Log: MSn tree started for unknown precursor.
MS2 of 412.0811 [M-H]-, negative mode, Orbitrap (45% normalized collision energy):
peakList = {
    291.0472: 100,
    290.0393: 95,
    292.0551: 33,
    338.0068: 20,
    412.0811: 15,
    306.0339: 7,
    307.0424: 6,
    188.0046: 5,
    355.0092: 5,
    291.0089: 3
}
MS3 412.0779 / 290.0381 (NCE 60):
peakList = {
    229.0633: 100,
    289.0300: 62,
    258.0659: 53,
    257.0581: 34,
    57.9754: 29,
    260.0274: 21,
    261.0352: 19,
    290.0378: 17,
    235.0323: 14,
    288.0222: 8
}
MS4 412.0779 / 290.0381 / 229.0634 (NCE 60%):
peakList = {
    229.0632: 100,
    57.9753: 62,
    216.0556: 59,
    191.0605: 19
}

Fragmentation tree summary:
C20H18N3O3S2-, minus C4H10O2S gives C16H8N3OS-
Formula	C20H19N3O3S2
Smiles	CC(C)(C)S(=O)(=O)c1cc2c(Nc3ccc4scnc4c3)ccnc2cc1O
